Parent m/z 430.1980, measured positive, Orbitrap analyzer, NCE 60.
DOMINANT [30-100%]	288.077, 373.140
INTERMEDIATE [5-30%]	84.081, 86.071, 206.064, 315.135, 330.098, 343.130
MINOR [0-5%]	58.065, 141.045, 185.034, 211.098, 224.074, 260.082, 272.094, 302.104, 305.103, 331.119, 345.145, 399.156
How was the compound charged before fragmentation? [M+H]+. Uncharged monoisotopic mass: 429.1913. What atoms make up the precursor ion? C23H24N7O2+. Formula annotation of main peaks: 373.140 C20H17N6O2+, 330.098 C18H12N5O2+, 315.135 C18H15N6+. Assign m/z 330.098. C18H12N5O2+. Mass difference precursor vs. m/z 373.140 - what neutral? C3H7N. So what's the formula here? C23H23N7O2. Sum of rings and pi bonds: 16. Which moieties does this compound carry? tertiary amine; aniline nitrogen; benzene ring; piperazine; pyrazole; pyrimidine. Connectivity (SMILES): CN1CCN(c2nc(Nc3ccc4c(c3)OCO4)c3cnn(-c4ccccc4)c3n2)CC1.
